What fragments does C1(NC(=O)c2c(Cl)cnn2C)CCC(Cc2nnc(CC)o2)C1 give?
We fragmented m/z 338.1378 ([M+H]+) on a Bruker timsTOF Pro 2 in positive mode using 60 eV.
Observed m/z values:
strong (>30%): 143.001 [C5H4ClN2O+]
medium (5-30%): 113.072 [C5H9N2O+] 87.995 81.070 [C6H9+] 80.037 [C4H4N2+]
weak (<5%): 117.022 [C4H6ClN2+] 79.055 [C6H7+] 71.061 [C3H7N2+]
